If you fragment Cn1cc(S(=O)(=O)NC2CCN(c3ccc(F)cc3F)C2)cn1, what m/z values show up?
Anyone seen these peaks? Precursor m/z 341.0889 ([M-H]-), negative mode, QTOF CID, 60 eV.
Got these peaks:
63.9623 (4, O2S-), 65.0142 (4, C3HN2-), 77.9661 (51, NO2S-), 81.0465 (100), 93.0137 (7, C6H2F-), 93.0156 (3), 113.0209 (3, C6H3F2-), 142.0475 (6, C7H6F2N-), 142.0514 (2), 145.0074 (9, C4H5N2O2S-), 175.0641 (4)
CCS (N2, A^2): 179.1
